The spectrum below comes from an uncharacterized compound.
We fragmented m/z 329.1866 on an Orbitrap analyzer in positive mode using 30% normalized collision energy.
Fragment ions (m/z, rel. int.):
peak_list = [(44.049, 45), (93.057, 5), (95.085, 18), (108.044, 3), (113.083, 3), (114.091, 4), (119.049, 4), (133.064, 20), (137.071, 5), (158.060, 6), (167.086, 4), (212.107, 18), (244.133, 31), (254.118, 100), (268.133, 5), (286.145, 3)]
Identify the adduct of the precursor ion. [M+H]+
Which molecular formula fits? C19H24N2O3
Proposed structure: COCCc1ccc(Oc2ccc(NC(=O)CC(C)N)cc2)cc1
